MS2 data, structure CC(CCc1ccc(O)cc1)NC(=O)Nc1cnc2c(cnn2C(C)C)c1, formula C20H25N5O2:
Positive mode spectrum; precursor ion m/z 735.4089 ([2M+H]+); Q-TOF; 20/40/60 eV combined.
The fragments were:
107.049 2
161.047 6
166.123 3
203.093 22
326.162 3
368.208 100
Ion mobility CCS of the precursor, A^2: 262.2
